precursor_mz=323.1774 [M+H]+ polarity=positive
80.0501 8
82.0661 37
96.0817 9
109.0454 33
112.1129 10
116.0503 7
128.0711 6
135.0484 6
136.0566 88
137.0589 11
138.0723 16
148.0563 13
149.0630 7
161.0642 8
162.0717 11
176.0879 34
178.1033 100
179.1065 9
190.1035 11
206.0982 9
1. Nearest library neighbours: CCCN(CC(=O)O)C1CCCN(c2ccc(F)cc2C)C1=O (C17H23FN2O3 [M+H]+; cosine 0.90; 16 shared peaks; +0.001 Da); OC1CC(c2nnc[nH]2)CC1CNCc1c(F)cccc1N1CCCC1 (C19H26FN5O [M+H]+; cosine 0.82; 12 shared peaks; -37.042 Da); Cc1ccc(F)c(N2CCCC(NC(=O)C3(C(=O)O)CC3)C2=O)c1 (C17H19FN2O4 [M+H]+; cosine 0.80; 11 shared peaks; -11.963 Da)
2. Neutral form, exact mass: 322.1693
3. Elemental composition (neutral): C17H23FN2O3
4. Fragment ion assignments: 178.1033 C11H13FN+; 176.0879 C11H11FN+; 162.0717 C10H9FN+; 148.0563 C9H7FN+; 138.0723 C8H9FN+; 136.0566 C8H7FN+; 109.0454 C7H6F+; 82.0661 C5H8N+
5. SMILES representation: CCCN(CC(=O)O)C1CCCN(c2cc(C)ccc2F)C1=O
6. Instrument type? Bruker timsTOF Pro 2
7. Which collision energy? 60 eV
8. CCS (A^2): 176.7
